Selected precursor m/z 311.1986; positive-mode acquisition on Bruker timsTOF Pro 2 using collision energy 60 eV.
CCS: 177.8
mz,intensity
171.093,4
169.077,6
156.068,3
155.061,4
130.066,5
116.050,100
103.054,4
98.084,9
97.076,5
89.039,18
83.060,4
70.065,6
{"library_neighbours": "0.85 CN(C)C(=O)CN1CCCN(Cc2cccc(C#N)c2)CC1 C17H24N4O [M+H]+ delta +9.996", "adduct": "[M+H]+", "neutral_mass": "310.1906", "formula": "C17H22N6", "name": "4-({4-[(4,5-dimethyl-4H-1,2,4-triazol-3-yl)methyl]piperazin-1-yl}methyl)benzonitrile", "smiles": "Cc1nnc(CN2CCN(Cc3ccc(C#N)cc3)CC2)n1C"}
